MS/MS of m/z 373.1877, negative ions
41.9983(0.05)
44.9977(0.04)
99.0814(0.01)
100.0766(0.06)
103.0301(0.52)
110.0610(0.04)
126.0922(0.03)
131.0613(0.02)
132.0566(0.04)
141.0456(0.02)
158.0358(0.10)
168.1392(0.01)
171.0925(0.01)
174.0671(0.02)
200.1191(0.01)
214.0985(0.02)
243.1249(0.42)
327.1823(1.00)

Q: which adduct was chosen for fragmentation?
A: [M+HCOO]-
Q: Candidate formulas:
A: C18H24N4O2 (-1.3 ppm), C13H24F4N4O (+2.7 ppm), C11H24N10S (-3.4 ppm); 17 CHNOPSFCl formulas within 5 ppm
Q: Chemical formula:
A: C18H24N4O2
Q: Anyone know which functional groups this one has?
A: amide; nitrile; pyridine; piperidine
Q: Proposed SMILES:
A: CCC(C)C(=O)N1CCCC(C(=O)NCc2ccnc(C#N)c2)C1
Q: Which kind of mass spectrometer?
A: Orbitrap ID-X, MSn scans merged into one pseudo-MS2
Q: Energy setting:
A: NCE 15/20/40/60 merged
